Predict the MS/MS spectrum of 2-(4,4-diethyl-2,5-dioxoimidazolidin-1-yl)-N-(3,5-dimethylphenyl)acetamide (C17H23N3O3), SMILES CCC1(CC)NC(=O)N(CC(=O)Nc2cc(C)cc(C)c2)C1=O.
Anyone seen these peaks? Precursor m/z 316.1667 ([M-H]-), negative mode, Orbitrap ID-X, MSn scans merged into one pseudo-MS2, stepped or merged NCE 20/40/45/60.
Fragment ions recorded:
40.019 23 C2H2N-
41.998 216 CNO-
84.009 24 C3H2NO2-
97.041 52 C4H5N2O-
108.009 78 C5H2NO2-
111.020 68 C4H3N2O2-
112.076 21 C6H10NO-
120.082 498 C8H10N-
125.036 288 C5H5N2O2-
151.015 49
152.071 21 C8H10NO2-
155.082 260 C7H11N2O2-
169.098 40 C8H13N2O2-
175.087 41 C10H11N2O-
177.103 499 C10H13N2O-
203.082 245 C11H11N2O2-
272.104 458 C14H14N3O3-
286.119 36 C15H16N3O3-
287.127 222 C15H17N3O3-
316.166 999 C17H22N3O3-
